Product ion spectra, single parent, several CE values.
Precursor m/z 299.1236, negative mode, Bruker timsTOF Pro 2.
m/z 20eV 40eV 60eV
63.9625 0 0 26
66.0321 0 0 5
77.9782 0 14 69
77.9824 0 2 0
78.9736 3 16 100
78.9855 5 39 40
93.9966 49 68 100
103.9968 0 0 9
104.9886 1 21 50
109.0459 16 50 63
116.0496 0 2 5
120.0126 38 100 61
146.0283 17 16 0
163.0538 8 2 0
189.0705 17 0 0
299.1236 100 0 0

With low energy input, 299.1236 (C14H20FN2O2S-) is the prominent product ion; with high energy input, 93.9966 (CH4NO2S-) is.
adduct	[M-H]-
formula	C14H21FN2O2S
smiles	c1ccc(CC(C)NC2CC(NS(C)(=O)=O)C2)c(F)c1
